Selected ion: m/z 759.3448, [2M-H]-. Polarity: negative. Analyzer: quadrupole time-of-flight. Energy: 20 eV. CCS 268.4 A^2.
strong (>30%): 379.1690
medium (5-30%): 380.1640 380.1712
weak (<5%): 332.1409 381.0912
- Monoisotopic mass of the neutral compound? 380.1770
- Provide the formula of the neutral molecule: C19H28N2O4S
- Which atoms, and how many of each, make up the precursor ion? C38H55N4O8S2-
